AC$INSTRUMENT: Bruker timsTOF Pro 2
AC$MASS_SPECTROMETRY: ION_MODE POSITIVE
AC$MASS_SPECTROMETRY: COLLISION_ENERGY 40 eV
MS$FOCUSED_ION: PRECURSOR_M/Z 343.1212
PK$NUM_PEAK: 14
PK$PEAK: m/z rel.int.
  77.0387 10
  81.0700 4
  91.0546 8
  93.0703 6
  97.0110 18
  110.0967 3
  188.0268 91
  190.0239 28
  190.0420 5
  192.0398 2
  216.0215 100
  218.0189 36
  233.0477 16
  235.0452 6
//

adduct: [M+H]+
formula: C19H19ClN2O2
name: 2-chloro-N-({5-oxaspiro[2.4]heptan-1-yl}methyl)-5-(pyridin-2-yl)benzamide
smiles: O=C(NCC1CC12CCOC2)c1cc(-c2ccccn2)ccc1Cl
